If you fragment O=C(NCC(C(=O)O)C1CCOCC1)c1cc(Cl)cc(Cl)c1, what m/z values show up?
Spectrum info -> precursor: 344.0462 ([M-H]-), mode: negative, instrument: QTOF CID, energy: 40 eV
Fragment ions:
strong (>30%): 187.967 [C7H4Cl2NO-]
medium (5-30%): 143.072 [C7H11O3-] 144.962 [C6H3Cl2-]
